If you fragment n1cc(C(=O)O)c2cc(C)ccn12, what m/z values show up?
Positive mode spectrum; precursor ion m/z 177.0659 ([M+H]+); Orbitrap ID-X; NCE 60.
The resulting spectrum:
TALL (> 30 %):
65.038, 79.054, 86.003, 95.049, 104.049, 110.060
MEDIUM (5–30 %):
77.038, 92.049, 105.045, 106.065, 131.060 [C8H7N2+], 132.068 [C8H8N2+]
